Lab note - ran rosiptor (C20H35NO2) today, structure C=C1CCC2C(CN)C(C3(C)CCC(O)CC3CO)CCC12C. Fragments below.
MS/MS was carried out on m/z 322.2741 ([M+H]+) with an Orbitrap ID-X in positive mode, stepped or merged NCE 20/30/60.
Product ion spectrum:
LARGE [30-100%] at m/z 67.0541,79.0541,81.0698,93.0697,95.0854,107.0855,304.2640,322.2742.
MEDIUM [5-30%] at m/z 55.0541,91.0541,105.0698,109.1012,119.0855,121.1012,133.1013,147.1169,149.1326,161.1327,163.1484,286.2537.
